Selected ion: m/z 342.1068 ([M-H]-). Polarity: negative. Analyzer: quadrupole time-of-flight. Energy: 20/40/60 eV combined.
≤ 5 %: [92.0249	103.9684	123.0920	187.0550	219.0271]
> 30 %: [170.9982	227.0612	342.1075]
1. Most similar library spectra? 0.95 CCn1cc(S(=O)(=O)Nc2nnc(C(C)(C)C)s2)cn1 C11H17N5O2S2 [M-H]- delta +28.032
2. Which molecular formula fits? C13H21N5O2S2
3. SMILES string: CC(C)Cc1nnc(NS(=O)(=O)c2cnn(C(C)(C)C)c2)s1
